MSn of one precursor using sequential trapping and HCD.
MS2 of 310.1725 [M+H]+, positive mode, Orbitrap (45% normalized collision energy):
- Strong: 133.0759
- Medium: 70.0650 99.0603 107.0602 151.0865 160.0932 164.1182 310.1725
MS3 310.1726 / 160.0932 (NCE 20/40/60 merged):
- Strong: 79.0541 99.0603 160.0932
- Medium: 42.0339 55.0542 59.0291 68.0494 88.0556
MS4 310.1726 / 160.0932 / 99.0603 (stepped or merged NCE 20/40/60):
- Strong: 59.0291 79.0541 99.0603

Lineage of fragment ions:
C16H22F2N3O+, minus C8H10N2O gives C8H12F2N+, minus C2H4FN gives C6H8F+
Determine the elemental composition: C16H21F2N3O. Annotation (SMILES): CN(C(=O)C1CCC(F)(F)CC1)C1CN(c2ccccn2)C1.
